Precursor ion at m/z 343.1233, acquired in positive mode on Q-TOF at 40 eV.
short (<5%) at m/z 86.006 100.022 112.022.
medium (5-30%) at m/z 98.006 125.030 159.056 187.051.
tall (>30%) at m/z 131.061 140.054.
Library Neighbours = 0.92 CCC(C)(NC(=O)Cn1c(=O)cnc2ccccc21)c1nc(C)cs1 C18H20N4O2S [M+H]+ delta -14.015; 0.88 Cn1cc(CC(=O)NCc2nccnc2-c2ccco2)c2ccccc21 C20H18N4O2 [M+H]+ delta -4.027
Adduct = [M+H]+
Candidate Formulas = C17H18N4O2S (+2.9 ppm), C13H26O6S2 (-3.1 ppm), C12H21F6O2P (-6.8 ppm), C14H14N8O3 (-8.4 ppm); 80 CHNOPSFCl formulas within 10 ppm
Formula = C17H18N4O2S
Groups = amide, benzene ring, thiazole
Smiles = CCC(C)(NC(=O)Cn1c(=O)cnc2ccccc21)c1nccs1
